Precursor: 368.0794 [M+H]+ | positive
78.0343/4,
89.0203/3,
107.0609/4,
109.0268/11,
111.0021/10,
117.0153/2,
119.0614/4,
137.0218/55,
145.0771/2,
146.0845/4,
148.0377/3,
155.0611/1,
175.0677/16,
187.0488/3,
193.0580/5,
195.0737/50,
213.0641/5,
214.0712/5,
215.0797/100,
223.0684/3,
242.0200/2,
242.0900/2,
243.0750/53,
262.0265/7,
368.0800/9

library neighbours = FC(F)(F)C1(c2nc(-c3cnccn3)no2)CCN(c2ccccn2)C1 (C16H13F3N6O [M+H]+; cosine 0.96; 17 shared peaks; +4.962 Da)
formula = C15H12F3N5OS
groups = pyridine; pyrrolidine; trifluoromethyl
smiles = c1csnc1-c1noc(C2(C(F)(F)F)CCN(c3ccccn3)C2)n1
instrument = Bruker timsTOF Pro 2
collision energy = 40 eV
ccs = 170.9
